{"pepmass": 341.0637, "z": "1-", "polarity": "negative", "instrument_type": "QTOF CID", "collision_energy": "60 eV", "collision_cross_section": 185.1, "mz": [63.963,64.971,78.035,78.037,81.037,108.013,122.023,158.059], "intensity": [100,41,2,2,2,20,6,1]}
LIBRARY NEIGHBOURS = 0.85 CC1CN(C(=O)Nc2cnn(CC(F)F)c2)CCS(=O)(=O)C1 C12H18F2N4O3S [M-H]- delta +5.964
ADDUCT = [M-H]-
CANDIDATE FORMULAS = C14H18N2O4S2 (+0.5 ppm), C13H20ClFO5S (+1.7 ppm), C15H11FN6OS (+3.1 ppm), C10H18N2O9S (-6.8 ppm), C10H20ClN4O3PS (+8.0 ppm); 109 CHNOPSFCl formulas within 10 ppm
FORMULA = C14H18N2O4S2
FRAGMENTS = 108.013 C2H6NO2S-, 64.971 HO2S-, 63.963 O2S-
GROUPS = amide; sulfonamide; furan; thiophene
SMILES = Cc1ccc(CNC(=O)c2cc(S(=O)(=O)N(C)C)oc2C)s1
